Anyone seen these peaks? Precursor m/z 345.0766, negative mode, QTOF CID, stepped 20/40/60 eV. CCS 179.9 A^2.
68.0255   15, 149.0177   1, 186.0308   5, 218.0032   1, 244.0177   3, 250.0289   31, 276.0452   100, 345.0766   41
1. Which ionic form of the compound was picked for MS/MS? [M-H]-
2. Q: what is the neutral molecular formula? C14H14N6O3S
3. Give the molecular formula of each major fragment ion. 276.0452 C12H10N3O3S-; 250.0289 C10H8N3O3S-; 186.0308 C9H4N3O2-; 68.0255 C2H2N3-
4. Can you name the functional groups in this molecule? ester, methoxy, thioether, pyridine, pyrimidine
5. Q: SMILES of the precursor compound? COC(=O)c1cc(C)nc2nc(SCCn3cncn3)[nH]c(=O)c12
6. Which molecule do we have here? methyl 7-methyl-4-oxo-2-{[2-(1H-1,2,4-triazol-1-yl)ethyl]sulfanyl}-3H,4H-pyrido[2,3-d]pyrimidine-5-carboxylate
